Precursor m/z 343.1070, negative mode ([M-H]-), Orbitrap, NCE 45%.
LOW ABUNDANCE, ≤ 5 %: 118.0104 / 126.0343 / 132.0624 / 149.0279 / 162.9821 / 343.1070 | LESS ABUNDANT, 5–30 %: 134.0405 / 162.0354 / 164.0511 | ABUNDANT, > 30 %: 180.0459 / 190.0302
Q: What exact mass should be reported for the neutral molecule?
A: 344.1148
Q: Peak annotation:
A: 134.0405 C8H5FN-; 126.0343 C9H4N-
Q: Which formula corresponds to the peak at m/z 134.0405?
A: C8H5FN-
Q: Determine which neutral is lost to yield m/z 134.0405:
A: C8H10F3NO2
Q: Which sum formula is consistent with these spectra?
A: C16H16F4N2O2
Q: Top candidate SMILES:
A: O=C1Nc2ccc(F)cc2C1CC(=O)N1CCCC(C(F)(F)F)C1
